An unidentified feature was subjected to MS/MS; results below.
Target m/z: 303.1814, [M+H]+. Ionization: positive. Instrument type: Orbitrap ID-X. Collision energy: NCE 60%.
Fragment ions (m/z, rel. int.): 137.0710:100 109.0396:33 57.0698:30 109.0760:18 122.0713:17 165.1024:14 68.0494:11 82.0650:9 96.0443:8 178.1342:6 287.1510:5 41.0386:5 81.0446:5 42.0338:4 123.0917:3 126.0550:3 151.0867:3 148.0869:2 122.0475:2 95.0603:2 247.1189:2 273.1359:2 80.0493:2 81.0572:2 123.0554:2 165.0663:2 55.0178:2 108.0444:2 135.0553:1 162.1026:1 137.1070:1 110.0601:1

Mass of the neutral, [M+H]+ basis: 303.1814 - 1.0073 = 302.1741 Da
Within 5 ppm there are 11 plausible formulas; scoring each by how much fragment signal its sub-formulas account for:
C16H22N4O2 -0.5 ppm, 99%
C9H22N10S -2.8 ppm, 41%
C13H23FN4O3 -4.3 ppm, 97%
C9H19FN10O +4.6 ppm, 95%
Final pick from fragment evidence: C16H22N4O2, at -0.5 ppm, RDBE 8.
Main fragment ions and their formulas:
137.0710 C7H9N2O+, loss of C9H14N2O
122.0713 C6H8N3+, loss of C10H15NO2
109.0760 C6H9N2+, loss of C10H14N2O2
109.0396 C5H5N2O+, loss of C11H18N2O
57.0698 C4H9+, loss of C12H14N4O2; butyl cation
Cleaved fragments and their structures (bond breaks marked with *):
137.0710 *N(C)c1ccc(OC)nc1
109.0760 *c1ccc(N(*)C)cn1
109.0396 *C(=O)c1cc(*)nn1C
57.0698 *C(C)(C)C
The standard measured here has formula C16H22N4O2 and structure COc1ccc(N(C)C(=O)c2cc(C(C)(C)C)nn2C)cn1.
